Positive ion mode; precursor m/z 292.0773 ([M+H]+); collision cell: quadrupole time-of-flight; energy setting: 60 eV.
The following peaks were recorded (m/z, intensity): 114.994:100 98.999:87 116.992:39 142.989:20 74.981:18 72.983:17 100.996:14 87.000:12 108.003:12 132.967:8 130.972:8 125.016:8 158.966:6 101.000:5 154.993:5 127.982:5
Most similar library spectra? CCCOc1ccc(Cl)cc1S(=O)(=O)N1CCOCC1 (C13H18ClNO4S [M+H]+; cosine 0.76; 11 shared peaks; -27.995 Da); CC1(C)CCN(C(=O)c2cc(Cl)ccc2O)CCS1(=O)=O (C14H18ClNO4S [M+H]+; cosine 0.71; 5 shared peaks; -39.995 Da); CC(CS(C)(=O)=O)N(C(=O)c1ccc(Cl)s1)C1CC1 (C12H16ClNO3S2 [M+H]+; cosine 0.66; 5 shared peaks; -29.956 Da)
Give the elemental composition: C12H18ClNO3S
Note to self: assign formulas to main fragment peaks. 130.972 C5H4ClS+; 125.016 C7H6Cl+; 98.999 C5H4Cl+
Which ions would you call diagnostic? 125.016 = chlorobenzyl
Proposed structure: CCCNS(=O)(=O)c1cc(Cl)ccc1OCCC
